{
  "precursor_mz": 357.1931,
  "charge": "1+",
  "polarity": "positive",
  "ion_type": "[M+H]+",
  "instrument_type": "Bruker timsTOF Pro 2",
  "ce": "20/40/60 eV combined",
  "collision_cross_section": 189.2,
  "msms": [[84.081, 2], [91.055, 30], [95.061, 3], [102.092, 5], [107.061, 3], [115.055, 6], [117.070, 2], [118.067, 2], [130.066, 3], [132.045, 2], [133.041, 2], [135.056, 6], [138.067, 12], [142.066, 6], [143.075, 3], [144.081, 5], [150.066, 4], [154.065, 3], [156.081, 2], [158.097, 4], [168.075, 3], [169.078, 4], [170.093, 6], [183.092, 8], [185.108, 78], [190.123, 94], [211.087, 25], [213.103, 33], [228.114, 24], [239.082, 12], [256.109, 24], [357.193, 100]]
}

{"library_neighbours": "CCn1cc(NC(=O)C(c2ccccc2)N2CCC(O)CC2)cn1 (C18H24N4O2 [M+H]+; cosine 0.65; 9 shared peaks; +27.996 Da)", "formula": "C19H24N4O3", "fragments": "213.103 C13H13N2O+; 211.087 C13H11N2O+; 190.123 C12H16NO+; 185.108 C12H13N2+; 91.055 C7H7+", "smiles": "Cn1cc(NC(=O)C(c2ccccc2)N2CCC(O)CC2)cc1C(N)=O"}
